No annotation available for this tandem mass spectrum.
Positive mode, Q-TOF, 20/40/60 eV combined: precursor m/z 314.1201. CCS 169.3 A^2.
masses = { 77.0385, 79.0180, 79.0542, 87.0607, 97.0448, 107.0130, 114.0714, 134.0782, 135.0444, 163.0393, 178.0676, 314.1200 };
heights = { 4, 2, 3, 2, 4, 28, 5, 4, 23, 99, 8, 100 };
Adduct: [M+H]+. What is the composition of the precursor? C15H18F2NO4+. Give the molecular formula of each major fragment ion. 163.0393 C9H7O3+; 135.0444 C8H7O2+; 107.0130 C6H3O2+. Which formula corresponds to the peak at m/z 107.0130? C6H3O2+. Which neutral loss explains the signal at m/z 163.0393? C6H11F2NO. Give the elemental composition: C15H17F2NO4. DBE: 7. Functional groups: amide; alcohol; benzene ring; piperidine. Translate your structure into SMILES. C1CN(C(=O)c2ccc3c(c2)OCCO3)CCC1(O)C(F)F.
